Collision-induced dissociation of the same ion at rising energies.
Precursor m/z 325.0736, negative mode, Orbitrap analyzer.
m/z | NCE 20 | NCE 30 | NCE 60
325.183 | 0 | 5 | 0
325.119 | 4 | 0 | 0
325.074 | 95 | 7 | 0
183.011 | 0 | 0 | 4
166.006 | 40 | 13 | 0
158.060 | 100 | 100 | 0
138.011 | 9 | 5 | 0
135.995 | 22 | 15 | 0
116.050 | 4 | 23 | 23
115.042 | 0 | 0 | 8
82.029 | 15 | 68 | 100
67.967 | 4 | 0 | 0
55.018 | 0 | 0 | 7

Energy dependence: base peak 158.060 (C10H8NO-) at low CE -> 82.029 (C4H4NO-) at high CE.
ADDUCT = [M-H]-
FRAGMENTS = 166.006 C8H5ClNO-; 158.060 C10H8NO-; 116.050 C8H6N-; 82.029 C4H4NO-
FORMULA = C18H15ClN2O2
SMILES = Cc1onc(-c2ccccc2)c1C(=O)NCc1ccc(Cl)cc1
NAME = N-(4-chlorobenzyl)-5-methyl-3-phenyl-4-isoxazolecarboxamide
